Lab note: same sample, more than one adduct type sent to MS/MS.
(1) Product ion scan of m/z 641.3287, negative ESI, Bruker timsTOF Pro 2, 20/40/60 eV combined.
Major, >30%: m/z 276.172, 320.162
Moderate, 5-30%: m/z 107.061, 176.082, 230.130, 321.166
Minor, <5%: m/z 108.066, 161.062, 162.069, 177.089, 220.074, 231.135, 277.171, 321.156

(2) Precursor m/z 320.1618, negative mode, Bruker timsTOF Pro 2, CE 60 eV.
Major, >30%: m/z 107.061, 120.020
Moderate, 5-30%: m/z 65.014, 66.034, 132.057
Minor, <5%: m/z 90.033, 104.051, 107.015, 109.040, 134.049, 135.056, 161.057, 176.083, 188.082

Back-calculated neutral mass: 321.1680 from 641.3287 as [2M-H]-, 321.1691 from 320.1618 as [M-H]-.
1. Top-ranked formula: C16H23N3O4
2. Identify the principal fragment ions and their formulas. from the [M-H]- precursor, 132.057 C7H6N3-, 120.020 C5H2N3O-, 107.061 C6H7N2-, 66.034 C4H4N-, 65.014 C3HN2-
3. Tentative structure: CCOC1CC(NC(=O)c2cc(C3CC3)[nH]n2)(C(=O)O)C1(C)C
